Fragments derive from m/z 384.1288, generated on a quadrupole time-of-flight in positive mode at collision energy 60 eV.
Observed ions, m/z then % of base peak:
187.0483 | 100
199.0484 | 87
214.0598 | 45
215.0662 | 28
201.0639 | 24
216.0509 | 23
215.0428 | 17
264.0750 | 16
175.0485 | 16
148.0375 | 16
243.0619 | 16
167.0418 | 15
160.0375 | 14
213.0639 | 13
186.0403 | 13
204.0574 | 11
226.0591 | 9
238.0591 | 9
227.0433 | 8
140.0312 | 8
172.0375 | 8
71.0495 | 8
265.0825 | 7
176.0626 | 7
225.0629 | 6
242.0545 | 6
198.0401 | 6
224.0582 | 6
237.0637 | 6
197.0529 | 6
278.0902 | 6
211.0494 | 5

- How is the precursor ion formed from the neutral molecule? [M+H]+
- Uncharged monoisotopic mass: 383.1205
- Precursor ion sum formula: C16H17F3N5O3+
- Annotate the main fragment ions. 201.0639 C9H8F3N2+; 199.0484 C9H6F3N2+; 187.0483 C8H6F3N2+
- Give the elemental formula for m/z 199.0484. C9H6F3N2+
- Suggest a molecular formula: C16H16F3N5O3
- Identify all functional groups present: amide; benzene ring; trifluoromethyl
- Structure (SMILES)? CC(=O)Nc1ccc(C(F)(F)F)cc1NC(=O)c1cn(C2CCOC2)nn1
